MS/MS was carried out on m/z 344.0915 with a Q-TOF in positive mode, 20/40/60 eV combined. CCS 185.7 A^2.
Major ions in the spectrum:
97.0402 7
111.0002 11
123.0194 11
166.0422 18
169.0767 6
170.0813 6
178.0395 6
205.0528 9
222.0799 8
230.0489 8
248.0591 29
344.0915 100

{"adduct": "[M+H]+", "formula": "C16H14ClN5O2", "smiles": "CCc1c(NC(=O)c2ccc(=O)[nH]n2)cnn1-c1cccc(Cl)c1"}
